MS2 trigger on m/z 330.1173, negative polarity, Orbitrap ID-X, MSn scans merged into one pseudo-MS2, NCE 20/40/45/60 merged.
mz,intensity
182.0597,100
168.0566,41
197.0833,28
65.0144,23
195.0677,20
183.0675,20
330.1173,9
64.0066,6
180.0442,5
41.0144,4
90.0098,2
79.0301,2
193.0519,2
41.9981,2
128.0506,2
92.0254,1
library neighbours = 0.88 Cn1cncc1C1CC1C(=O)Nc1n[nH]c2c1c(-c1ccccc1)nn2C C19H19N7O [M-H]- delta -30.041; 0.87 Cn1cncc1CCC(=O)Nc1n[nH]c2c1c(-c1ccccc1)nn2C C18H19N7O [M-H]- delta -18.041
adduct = [M-H]-
neutral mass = 331.1245
candidate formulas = C16H15F2N5O (+0.3 ppm), C10H25N3O5S2 (+3.1 ppm), C9H22ClN5O6 (-3.9 ppm), C12H22N5O2PS (+4.2 ppm); 27 CHNOPSFCl formulas within 5 ppm
formula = C16H15F2N5O
diagnostic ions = 41.9981 = cyanate
smiles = Cn1nc(-c2ccccc2)c2c(NC(=O)C3CC3C(F)F)[nH]nc21
